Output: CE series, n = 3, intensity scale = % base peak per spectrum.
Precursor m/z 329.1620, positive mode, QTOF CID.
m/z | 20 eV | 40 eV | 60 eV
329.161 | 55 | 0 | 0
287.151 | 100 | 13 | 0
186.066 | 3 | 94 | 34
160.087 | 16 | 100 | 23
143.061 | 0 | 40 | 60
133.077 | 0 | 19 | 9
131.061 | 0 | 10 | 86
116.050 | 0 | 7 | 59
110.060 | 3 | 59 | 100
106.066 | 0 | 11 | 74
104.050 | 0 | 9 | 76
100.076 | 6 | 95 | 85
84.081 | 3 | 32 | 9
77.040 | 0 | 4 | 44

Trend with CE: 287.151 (C15H19N4O2+) dominant early, 110.060 (C6H8NO+) dominant late.
What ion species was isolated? [M+H]+
Assign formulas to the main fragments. 287.151 C15H19N4O2+, 186.066 C10H8N3O+, 160.087 C9H10N3+, 143.061 C9H7N2+, 110.060 C6H8NO+, 106.066 C7H8N+, 104.050 C7H6N+, 100.076 C5H10NO+
Give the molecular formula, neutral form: C17H20N4O3
Putative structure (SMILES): n1cc(NC(=O)C2(O)CCCN(C(C)=O)C2)cn1-c1ccccc1
Putative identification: 1-acetyl-3-hydroxy-N-(1-phenyl-1H-pyrazol-4-yl)piperidine-3-carboxamide
